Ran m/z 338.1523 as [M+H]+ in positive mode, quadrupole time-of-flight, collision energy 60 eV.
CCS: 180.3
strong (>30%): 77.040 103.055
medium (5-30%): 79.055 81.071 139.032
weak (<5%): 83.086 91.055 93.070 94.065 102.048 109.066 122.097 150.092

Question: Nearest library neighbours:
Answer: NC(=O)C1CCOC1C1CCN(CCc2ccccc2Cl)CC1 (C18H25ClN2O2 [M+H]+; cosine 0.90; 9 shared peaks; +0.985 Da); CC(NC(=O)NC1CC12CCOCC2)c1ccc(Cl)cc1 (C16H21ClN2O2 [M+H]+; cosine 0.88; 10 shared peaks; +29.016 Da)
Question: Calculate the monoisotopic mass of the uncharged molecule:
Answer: 337.1445
Question: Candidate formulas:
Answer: C10H24N7O2PS (+0.1 ppm), C9H17F6N7 (+0.2 ppm), C18H24ClNO3 (+1.6 ppm); 48 CHNOPSFCl formulas within 10 ppm
Question: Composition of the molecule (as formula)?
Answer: C18H24ClNO3
Question: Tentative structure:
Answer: COC(=O)C1CCC(C(=O)N(C)C(C)c2ccccc2Cl)CC1
